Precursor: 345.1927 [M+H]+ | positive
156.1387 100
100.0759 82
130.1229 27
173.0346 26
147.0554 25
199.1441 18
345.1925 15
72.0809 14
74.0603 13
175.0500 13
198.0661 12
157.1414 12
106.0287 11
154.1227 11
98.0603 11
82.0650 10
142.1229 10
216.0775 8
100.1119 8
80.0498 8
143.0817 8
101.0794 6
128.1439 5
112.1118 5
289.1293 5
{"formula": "C18H24N4O3", "smiles": "CC(C)CN1CCOC(CNC(=O)c2cc(-c3cccnc3)on2)C1", "instrument": "Bruker timsTOF Pro 2", "collision_energy": "40 eV", "ccs": "193.3"}
